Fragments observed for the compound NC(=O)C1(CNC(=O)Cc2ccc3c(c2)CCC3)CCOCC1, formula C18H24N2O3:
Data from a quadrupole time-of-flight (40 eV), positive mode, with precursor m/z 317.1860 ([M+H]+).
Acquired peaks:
79.055 4
84.081 10
91.055 4
96.081 10
97.065 31
114.092 15
116.063 2
131.086 100
142.087 5
160.113 12
176.109 3
CCS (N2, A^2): 176.7
